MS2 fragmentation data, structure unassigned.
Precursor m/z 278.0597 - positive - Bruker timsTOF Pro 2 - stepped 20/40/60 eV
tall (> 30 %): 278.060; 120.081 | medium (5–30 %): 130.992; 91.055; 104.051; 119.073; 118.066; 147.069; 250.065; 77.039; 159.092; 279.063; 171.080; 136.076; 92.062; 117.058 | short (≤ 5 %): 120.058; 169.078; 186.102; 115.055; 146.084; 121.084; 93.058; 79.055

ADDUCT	[M+H-CH3OH]+
FORMULA	C13H15N3O4S
NAME	methyl 2,3-dimethyl-5-(1H-pyrazole-4-sulfonamido)benzoate
SMILES	COC(=O)c1cc(NS(=O)(=O)c2cn[nH]c2)cc(C)c1C
